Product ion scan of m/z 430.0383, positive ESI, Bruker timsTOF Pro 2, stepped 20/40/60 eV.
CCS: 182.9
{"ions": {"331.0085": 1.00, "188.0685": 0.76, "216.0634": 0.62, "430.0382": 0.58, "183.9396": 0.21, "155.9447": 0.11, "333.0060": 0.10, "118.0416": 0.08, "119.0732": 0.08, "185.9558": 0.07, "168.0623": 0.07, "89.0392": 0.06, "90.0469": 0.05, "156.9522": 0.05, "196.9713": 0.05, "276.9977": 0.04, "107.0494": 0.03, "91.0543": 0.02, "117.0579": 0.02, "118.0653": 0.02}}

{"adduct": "[M+H]+", "neutral_mass": "429.0300", "formula": "C17H15BrF3N3O2", "fragments": "331.0085 C15H12BrN2O2+; 216.0634 C10H9F3NO+; 188.0685 C9H9F3N+; 183.9396 C6H3BrNO+; 155.9447 C5H3BrN+", "groups": "amide; benzene ring; pyridine; trifluoromethyl; aryl bromide", "smiles": "CN(Cc1ccc(C(=O)NCC(F)(F)F)cc1)C(=O)c1cncc(Br)c1"}
